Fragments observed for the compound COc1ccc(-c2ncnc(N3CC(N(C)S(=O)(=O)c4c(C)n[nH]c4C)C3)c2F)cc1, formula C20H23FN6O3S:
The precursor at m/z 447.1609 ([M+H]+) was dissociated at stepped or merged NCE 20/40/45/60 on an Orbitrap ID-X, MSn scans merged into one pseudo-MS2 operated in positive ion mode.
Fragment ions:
```
108.0368:35
174.0587:16
189.0457:28 C10H6FN2O+
189.0695:37
217.0646:20
232.0881:100 C12H11FN3O+
258.1037:21 C14H13FN3O+
447.1605:26 C20H24FN6O3S+
```
